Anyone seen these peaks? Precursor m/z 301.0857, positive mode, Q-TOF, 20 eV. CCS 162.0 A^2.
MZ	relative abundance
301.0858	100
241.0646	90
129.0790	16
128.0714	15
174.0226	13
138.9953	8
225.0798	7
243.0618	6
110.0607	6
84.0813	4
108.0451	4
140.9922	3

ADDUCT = [M+H]+
NEUTRAL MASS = 300.0780
FORMULA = C12H16N2O5S
RDBE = 6
GROUPS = carboxylic acid, methoxy, sulfonamide, pyridine
SMILES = COc1cncc(S(=O)(=O)N(CCC(=O)O)C2CC2)c1
